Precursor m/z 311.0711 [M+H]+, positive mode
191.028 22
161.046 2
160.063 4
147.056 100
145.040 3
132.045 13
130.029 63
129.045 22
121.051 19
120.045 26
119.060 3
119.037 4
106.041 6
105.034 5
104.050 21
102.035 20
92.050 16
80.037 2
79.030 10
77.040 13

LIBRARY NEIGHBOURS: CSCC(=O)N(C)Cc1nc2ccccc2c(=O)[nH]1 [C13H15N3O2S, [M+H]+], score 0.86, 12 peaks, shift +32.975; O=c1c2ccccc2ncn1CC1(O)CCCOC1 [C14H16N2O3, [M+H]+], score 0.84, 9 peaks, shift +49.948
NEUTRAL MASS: 310.0637
FORMULA: C14H10N6OS
FRAGMENTS: 191.028 C9H7N2OS+, 147.056 C8H7N2O+, 130.029 C8H4NO+, 129.045 C8H5N2+, 121.051 C5H5N4+
SMILES: c1cnc2nc(SCc3nc4ccccc4c(=O)[nH]3)nn2c1
INSTRUMENT: Bruker timsTOF Pro 2
COLLISION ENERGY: 60 eV
CCS: 166.0
